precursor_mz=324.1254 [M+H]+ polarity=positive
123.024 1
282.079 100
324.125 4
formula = C17H14FN5O
fragments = 282.079 C14H9FN5O+
neutral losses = C3H6 (propene) to 282.079
rdbe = 13
smiles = CC(C)n1nnc2ccc(-c3noc(-c4ccc(F)cc4)n3)cc21
name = 6-[5-(4-FLUOROPHENYL)-1,2,4-OXADIAZOL-3-YL]-1-(PROPAN-2-YL)-1H-1,2,3-BENZOTRIAZOLE
instrument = Orbitrap ID-X
collision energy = NCE 30%
